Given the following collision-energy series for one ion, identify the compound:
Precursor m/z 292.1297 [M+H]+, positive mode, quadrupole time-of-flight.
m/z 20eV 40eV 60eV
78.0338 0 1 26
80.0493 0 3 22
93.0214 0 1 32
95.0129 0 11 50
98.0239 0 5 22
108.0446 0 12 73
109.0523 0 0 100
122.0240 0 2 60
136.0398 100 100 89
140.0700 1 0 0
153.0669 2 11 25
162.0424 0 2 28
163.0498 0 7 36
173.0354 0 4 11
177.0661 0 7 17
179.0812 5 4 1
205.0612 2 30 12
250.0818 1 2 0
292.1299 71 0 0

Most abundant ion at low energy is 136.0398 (C7H6NO2+); at high energy it is 109.0523 (C6H7NO+).
fragments: 205.0612 C10H9N2O3+, 177.0661 C9H9N2O2+, 173.0354 C9H5N2O2+, 163.0498 C8H7N2O2+, 162.0424 C8H6N2O2+, 153.0669 C7H9N2O2+, 136.0398 C7H6NO2+, 122.0240 C6H4NO2+
formula: C14H17N3O4
smiles: COc1ccc(C(=O)NC2CC(=O)N(C(C)C)C2=O)cn1
